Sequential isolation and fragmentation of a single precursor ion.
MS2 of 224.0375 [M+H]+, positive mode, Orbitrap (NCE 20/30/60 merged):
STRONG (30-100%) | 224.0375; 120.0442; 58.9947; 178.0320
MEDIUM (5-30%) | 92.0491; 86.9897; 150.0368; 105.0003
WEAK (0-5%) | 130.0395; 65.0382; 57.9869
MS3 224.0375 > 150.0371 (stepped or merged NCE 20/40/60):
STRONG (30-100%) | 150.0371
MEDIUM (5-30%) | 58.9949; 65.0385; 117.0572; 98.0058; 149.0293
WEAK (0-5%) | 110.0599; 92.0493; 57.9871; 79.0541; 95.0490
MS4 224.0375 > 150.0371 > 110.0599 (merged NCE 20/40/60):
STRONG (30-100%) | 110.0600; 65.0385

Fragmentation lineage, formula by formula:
C10H10NO3S+ -(C2H2O3)-> C8H8NS+
- Give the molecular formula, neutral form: C10H9NO3S
- Name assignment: Dihydroaeruginoic acid
- Annotation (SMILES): O=C(O)C1CSC(c2ccccc2O)=N1
- Name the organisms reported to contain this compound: Zymoseptoria tritici, Septoria tritici
